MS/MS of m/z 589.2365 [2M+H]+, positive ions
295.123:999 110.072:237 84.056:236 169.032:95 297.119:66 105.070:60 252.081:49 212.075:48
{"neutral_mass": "294.1150", "formula": "C13H18N4O2S", "precursor_ion": "C26H37N8O4S2+", "smiles": "CCc1ccc(S(=O)(=O)NC(C)c2nncn2C)cc1", "instrument": "Bruker timsTOF Pro 2", "collision_energy": "20/40/60 eV combined", "ccs": "238.9"}
